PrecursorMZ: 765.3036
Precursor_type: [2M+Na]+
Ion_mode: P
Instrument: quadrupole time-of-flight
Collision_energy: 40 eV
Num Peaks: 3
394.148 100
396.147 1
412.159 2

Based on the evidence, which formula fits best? C18H26FNO4S.
